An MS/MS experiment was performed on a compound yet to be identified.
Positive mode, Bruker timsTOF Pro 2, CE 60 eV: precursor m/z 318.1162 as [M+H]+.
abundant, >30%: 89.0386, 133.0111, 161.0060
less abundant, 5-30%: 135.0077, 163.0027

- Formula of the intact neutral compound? C17H19NO3S
- SMILES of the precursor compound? CCOC(=O)C1CCCN(C(=O)c2cc3ccccc3s2)C1
